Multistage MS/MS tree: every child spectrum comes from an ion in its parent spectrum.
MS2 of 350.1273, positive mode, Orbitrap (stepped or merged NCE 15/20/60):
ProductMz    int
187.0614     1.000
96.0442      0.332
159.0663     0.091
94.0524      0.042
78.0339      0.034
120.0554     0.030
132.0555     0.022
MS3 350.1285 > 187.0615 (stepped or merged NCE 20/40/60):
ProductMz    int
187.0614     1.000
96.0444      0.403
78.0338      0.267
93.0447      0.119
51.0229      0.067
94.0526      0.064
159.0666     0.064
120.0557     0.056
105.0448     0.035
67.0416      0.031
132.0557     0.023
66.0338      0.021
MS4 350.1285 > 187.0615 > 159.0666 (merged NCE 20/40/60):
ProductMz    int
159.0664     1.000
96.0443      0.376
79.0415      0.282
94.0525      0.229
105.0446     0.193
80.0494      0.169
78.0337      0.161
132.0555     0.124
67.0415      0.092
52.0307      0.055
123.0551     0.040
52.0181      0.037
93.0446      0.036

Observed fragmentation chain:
C15H20N5O3S+ -(C6H13NO2S)-> C9H7N4O+ -(CO)-> C8H7N4+
{"adduct": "[M+H]+", "formula": "C15H19N5O3S", "smiles": "CCN(C(=O)c1cnn(-c2ccccn2)c1N)C1CCS(=O)(=O)C1"}
